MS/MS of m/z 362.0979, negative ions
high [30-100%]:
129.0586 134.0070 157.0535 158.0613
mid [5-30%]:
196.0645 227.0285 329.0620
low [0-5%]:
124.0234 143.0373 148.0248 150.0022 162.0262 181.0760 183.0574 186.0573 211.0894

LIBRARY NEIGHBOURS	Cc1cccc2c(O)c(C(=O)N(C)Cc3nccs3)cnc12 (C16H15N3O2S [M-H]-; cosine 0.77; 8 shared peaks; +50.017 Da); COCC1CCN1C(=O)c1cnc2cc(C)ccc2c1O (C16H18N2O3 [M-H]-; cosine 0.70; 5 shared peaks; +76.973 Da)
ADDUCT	[M-H]-
CANDIDATE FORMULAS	C11H19FN7O2PS (+2.5 ppm), C20H17N3O2S (+2.8 ppm), C11H23ClFN3O5S (+5.7 ppm), C13H14FN9OS (+7.1 ppm); 107 CHNOPSFCl formulas within 10 ppm
FORMULA	C20H17N3O2S
FRAGMENTS	158.0613 C10H8NO-; 134.0070 C7H4NS-; 129.0586 C9H7N-
SMILES	Cc1ccc2ncc(C(=O)N(C)Cc3nc4ccccc4s3)c(O)c2c1
INSTRUMENT	Bruker timsTOF Pro 2
COLLISION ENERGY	60 eV
CCS	191.4
